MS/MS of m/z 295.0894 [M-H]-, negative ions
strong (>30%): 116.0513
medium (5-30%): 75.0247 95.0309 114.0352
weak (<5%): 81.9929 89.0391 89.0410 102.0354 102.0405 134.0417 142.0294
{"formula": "C17H13FN2O2", "smiles": "c1(NC(=O)CNC(=O)c2ccccc2F)cccc(C#C)c1", "name": "N-(3-ethynylphenyl)-2-[(2-fluorophenyl)formamido]acetamide", "instrument": "Bruker timsTOF Pro 2", "collision_energy": "60 eV", "ccs": "173.3"}
